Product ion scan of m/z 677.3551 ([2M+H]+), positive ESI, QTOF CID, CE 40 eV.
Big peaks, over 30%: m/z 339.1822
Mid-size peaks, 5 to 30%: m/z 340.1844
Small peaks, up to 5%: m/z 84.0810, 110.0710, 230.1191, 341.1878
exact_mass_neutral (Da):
338.1743
Candidate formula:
C19H22N4O2
Peak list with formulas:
339.1822 C19H23N4O2+
Propose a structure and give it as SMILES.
CN(c1cccnn1)C1CCN(C(=O)C2Cc3ccccc3O2)CC1
What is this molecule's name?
N-[1-(2,3-dihydro-1-benzofuran-2-carbonyl)piperidin-4-yl]-N-methylpyridazin-3-amine
